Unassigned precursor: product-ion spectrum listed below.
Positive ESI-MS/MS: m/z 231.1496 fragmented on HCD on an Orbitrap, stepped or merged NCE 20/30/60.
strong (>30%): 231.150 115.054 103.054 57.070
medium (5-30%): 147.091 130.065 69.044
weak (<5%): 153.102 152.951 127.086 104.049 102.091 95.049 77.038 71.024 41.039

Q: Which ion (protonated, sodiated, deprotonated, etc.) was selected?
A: [M+H]+
Q: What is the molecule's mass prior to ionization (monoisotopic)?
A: 230.1419
Q: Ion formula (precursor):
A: C14H19N2O+
Q: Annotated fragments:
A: 115.054 C9H7+, 103.054 C8H7+, 57.070 C4H9+
Q: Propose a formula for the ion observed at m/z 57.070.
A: C4H9+
Q: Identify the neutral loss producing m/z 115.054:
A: C5H12N2O
Q: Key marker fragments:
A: 57.070 = butyl cation
Q: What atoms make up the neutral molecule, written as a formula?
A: C14H18N2O
Q: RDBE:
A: 7
Q: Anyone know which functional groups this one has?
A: amide, benzene ring
Q: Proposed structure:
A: CC(C)(C)C(=O)N1N=CCC1c1ccccc1
